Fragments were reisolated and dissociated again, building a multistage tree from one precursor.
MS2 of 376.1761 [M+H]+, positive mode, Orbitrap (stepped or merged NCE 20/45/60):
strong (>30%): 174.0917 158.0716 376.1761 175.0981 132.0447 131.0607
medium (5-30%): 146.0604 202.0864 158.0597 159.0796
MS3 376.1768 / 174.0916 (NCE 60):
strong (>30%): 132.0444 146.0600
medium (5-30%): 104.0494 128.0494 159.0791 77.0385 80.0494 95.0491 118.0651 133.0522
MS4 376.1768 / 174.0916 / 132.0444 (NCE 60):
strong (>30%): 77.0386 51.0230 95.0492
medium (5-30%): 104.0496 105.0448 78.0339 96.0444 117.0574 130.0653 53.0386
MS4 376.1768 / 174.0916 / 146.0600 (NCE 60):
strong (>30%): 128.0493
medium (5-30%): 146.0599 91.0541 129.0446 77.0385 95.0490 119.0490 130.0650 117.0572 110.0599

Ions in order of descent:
C21H22N5O2+, minus C10H10N4O gives C11H12NO+, minus C3H6 gives C8H6NO+
C21H22N5O2+, minus C10H10N4O gives C11H12NO+, minus C2H4 gives C9H8NO+
formula	C21H21N5O2
smiles	O=C(CCC1Cc2ccccc2NC1=O)NCc1ccc(-n2ccnc2)nc1
